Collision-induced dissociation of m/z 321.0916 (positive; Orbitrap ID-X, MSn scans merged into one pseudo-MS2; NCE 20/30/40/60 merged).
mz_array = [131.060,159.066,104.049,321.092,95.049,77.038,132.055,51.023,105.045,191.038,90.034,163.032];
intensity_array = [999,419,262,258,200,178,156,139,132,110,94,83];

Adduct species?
[M+H]+
Neutral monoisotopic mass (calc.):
320.0844
Formula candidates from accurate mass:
C16H12N6S (-0.3 ppm), C12H15ClF2N4O2 (-2.6 ppm), C9H18F2N2O6S (-3.2 ppm), C15H16N2O4S (+3.9 ppm); 40 CHNOPSFCl formulas within 5 ppm
Composition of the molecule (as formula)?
C16H12N6S
Which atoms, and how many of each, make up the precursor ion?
C16H13N6S+
Fragment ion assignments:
191.038 C8H7N4S+; 163.032 C8H7N2S+; 159.066 C8H7N4+; 131.060 C8H7N2+; 77.038 C6H5+
Are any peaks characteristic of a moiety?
77.038 = phenyl
What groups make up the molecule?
thioether; benzene ring; imidazole
Structure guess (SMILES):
c12nc3ccccc3n1c(SCc1nc3ccccc3[nH]1)n[nH]2
